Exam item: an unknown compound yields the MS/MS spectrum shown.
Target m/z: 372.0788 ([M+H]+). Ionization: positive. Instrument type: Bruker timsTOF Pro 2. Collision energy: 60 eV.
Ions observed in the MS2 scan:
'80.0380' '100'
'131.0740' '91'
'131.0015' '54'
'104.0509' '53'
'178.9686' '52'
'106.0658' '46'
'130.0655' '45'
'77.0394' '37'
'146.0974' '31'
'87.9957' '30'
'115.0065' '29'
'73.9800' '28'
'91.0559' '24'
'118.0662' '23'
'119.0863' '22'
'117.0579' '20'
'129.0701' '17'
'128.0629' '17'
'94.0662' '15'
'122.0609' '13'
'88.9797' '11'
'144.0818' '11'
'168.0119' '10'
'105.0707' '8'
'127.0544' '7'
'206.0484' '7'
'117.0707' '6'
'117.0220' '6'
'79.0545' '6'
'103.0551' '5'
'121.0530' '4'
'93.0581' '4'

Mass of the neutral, [M+H]+ basis: 372.0788 - 1.0073 = 371.0715 Da
142 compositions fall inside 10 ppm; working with C15H18ClN3O4S (+2.3 ppm; RDBE 8).
Identify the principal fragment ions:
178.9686 C4H4ClN2O2S+, loss of C11H15NO2
131.0740 C9H9N+, loss of C6H10ClN2O4S
130.0655 C9H8N+, loss of C6H11ClN2O4S
106.0658 C7H8N+, loss of C8H11ClN2O4S
104.0509 C7H6N+, loss of C8H13ClN2O4S
80.0380 C4H4N2+, loss of C11H15ClNO4S
77.0394 C6H5+, loss of C9H14ClN3O4S; phenyl
Annotated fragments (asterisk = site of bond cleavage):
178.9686 *S(=O)(=O)c1c(Cl)cnn1C
106.0658 *Cc1ccc(N*)cc1
104.0509 *Cc1ccc(N*)cc1
80.0380 *c1cnn(C)c1*
Name: 2-{[4-(4-chloro-1-methyl-1H-pyrazole-5-sulfonamido)phenyl]methyl}butanoic acid; Formula: C15H18ClN3O4S; SMILES: CCC(Cc1ccc(NS(=O)(=O)c2c(Cl)cnn2C)cc1)C(=O)O
